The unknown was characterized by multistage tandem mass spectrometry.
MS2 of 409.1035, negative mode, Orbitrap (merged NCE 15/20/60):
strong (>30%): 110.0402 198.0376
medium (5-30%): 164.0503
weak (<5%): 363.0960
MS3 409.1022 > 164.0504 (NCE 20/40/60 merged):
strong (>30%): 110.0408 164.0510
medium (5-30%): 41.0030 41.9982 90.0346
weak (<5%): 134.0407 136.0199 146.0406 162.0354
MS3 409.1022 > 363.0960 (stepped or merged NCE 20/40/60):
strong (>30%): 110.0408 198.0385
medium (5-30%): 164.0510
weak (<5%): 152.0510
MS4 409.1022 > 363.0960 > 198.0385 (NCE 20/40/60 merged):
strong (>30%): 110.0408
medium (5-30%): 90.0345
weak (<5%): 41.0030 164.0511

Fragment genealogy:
C19H19F2N2O4S- -(CH2O2)-> C18H17F2N2O2S- -(C6H9F2NO2)-> C12H8NS-
Question: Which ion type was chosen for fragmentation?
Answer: [M+HCOO]-
Question: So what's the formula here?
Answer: C18H18F2N2O2S
Question: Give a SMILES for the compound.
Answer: O=C(CCSCCC(=O)Nc1cccc(F)c1)Nc1cccc(F)c1
